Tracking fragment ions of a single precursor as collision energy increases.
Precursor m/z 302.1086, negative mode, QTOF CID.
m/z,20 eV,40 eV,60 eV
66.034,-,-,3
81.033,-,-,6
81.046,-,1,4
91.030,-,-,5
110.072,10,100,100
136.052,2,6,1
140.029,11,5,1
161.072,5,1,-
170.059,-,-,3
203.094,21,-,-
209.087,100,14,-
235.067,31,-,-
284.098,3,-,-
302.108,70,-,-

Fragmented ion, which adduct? [M-H]-. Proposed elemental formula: C14H17N5OS. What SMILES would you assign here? O=C(NC1(CNc2nc(C3CC3)ns2)CC1)c1ccc[nH]1. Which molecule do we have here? N-(1-{[(3-cyclopropyl-1,2,4-thiadiazol-5-yl)amino]methyl}cyclopropyl)-1H-pyrrole-2-carboxamide.
